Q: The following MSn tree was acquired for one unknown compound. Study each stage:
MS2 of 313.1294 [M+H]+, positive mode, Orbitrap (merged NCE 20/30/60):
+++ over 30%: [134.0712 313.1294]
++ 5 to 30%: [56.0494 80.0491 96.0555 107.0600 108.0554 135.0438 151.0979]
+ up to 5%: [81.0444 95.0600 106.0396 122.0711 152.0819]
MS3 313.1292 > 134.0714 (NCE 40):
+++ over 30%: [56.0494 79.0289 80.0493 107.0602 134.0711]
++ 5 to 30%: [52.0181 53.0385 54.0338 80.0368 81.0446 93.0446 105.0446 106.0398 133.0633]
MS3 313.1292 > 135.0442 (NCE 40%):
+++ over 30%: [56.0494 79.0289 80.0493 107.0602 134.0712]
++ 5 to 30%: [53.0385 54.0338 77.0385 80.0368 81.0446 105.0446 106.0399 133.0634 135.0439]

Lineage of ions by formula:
C16H17N4O3+ -(C9H9NO3)-> C7H8N3+
C16H17N4O3+ -(C8H10N4O)-> C8H7O2+
What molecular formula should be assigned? C16H16N4O3
Structure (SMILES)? O=C(Cc1ccc2c(c1)OCO2)N1CC(Nc2ccncn2)C1
